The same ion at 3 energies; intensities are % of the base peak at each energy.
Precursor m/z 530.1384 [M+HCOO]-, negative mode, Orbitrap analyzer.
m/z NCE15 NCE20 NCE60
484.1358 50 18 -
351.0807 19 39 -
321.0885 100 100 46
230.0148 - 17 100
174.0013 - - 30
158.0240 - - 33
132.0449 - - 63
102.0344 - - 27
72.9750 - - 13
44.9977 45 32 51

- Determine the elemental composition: C27H23N3O4S
- Output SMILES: COc1cccc(Cn2c(SCC(=O)NCc3ccccc3)nc3c(oc4ccccc43)c2=O)c1
